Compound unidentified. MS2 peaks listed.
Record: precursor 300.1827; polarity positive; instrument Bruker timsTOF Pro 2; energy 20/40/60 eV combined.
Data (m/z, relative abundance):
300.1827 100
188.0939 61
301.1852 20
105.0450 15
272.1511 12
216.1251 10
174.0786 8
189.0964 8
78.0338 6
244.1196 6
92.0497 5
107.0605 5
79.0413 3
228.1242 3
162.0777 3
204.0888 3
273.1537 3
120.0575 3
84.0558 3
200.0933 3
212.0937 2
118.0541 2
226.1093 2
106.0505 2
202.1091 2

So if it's [M+H]+, the molecule itself is 300.1827 - 1.0073 = 299.1754 Da.
Only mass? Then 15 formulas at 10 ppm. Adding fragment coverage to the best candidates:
C13H22FN5O2 -1.1 ppm, 26%
C16H21N5O +2.7 ppm, 82%
C14H26N3O2P -2.8 ppm, 22%
C8H25N7O3S +4.9 ppm, 23%
C13H25N5OS -8.5 ppm, 21%
Final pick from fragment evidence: C16H21N5O, at +2.7 ppm, RDBE 9.
Diagnostic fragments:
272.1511 C14H18N5O+, loss of ethylene (C2H4)
244.1196 C12H14N5O+, loss of C4H8
228.1242 C12H14N5+, loss of C4H8O
216.1251 C11H14N5+, loss of C5H8O
188.0939 C9H10N5+, loss of C7H12O
174.0786 C8H8N5+, loss of C8H14O
92.0497 C6H6N+, loss of C10H16N4O
79.0413 C5H5N+, loss of C11H17N4O
78.0338 C5H4N+, loss of C11H18N4O
Verdict: 8-[4-ethyl-5-(pyridin-2-yl)-4H-1,2,4-triazol-3-yl]-5-oxa-8-azaspiro[2.6]nonane, formula C16H21N5O, SMILES CCn1c(-c2ccccn2)nnc1N1CCOCC2(CC2)C1.
